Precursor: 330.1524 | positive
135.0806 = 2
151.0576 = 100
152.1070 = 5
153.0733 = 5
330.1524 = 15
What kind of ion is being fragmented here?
[M+H]+
What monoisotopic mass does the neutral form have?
329.1449
Formula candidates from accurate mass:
C19H23NO2S (+0.5 ppm), C9H21F2N7O2S (+1.7 ppm), C13H29Cl2N3S (-2.4 ppm), C11H27N3O4S2 (+2.5 ppm), C14H24ClN5S (+3.1 ppm); 20 CHNOPSFCl formulas within 5 ppm
Composition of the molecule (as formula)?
C19H23NO2S
Formula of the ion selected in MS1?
C19H24NO2S+
Key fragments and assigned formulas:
153.0733 C9H13S+, 152.1070 C9H14NO+, 151.0576 C9H11S+
Structure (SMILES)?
COc1cccc(CCNC(=O)C2(c3cccs3)CCCC2)c1
Instrument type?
Orbitrap ID-X
Energy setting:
NCE 20%
